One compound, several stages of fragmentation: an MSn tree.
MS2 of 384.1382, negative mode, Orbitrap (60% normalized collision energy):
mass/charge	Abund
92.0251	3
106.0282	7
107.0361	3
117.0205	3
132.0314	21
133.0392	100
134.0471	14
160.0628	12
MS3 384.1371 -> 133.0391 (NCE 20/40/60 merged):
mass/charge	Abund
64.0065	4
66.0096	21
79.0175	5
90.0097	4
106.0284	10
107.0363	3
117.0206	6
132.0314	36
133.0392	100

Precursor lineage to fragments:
C21H15FN7- -(C16H12FN2)-> C5H3N5-
Precursor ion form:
[M-H]-
Formula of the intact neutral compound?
C21H16FN7
Structure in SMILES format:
CC(Nc1ncnc2nc[nH]c12)c1cc2ccc(F)cc2nc1-c1ccccn1
